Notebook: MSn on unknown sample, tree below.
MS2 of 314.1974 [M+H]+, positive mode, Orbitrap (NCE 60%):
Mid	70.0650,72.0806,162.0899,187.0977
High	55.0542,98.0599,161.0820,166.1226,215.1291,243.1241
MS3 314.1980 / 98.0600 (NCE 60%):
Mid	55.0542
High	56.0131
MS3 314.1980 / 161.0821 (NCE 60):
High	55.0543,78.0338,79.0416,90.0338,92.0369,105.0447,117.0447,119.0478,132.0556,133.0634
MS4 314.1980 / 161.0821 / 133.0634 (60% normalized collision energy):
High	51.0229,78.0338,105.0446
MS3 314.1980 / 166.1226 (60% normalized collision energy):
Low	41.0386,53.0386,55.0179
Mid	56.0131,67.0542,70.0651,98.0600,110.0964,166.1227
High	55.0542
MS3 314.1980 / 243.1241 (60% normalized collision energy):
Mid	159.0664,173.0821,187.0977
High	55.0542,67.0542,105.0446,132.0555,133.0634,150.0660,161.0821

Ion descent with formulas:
C17H24N5O+, minus C12H16N4 gives C5H8NO+
C17H24N5O+, minus C9H15NO gives C8H9N4+, minus CH2N gives C7H7N3+
C17H24N5O+, minus C7H8N4 gives C10H16NO+
C17H24N5O+, minus C4H9N gives C13H15N4O+
Molecular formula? C17H23N5O. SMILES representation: C1CCCN1C(=O)C1CCN(c2ccnc3c2cnn3C)CC1. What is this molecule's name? 1-{1-methyl-1H-pyrazolo[3,4-b]pyridin-4-yl}-4-(pyrrolidine-1-carbonyl)piperidine.
